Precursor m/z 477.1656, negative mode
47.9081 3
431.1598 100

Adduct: [M+HCOO]-
Formula: C20H24F4N2O4
Fragments: 431.1598 C20H23F4N2O4-
Smiles: CC(C)(C)OC(=O)N1CCC(C(=O)NCC(=O)c2ccc(F)c(C(F)(F)F)c2)CC1
Instrument: Orbitrap ID-X
Collision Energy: 20% (normalized)
